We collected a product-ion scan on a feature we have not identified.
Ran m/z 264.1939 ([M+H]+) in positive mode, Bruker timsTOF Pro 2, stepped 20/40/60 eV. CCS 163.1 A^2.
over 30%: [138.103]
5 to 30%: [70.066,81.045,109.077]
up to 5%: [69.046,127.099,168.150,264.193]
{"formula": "C12H21N7", "smiles": "CCCCn1nnnc1CNC(C)Cn1cccn1", "name": "[(1-butyl-1H-1,2,3,4-tetrazol-5-yl)methyl][1-(1H-pyrazol-1-yl)propan-2-yl]amine"}
